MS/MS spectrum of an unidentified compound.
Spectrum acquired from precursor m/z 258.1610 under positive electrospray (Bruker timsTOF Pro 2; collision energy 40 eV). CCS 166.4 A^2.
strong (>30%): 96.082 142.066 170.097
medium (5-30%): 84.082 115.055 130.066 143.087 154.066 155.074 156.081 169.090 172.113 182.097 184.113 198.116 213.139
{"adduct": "[M+H]+", "formula": "C15H19N3O", "groups": "amide; tertiary amine; benzene ring; indole; piperidine", "name": "2-[4-(1H-indol-3-yl)piperidin-1-yl]acetamide", "smiles": "NC(=O)CN1CCC(c2c[nH]c3ccccc23)CC1"}
